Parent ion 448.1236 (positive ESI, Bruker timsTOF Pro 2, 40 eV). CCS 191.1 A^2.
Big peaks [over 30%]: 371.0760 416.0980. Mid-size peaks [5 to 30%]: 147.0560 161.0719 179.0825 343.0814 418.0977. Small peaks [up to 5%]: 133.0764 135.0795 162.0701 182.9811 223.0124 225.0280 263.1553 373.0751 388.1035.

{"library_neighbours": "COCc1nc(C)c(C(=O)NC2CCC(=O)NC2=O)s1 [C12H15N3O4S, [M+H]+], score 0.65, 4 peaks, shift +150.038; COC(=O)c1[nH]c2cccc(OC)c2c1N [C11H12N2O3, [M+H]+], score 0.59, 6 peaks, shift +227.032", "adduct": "[M+H]+", "formula": "C21H26BrN3O3", "smiles": "COC(=O)c1cc2n(n1)CCCC2NC(=O)C(C)(C)Cc1ccc(Br)c(C)c1"}
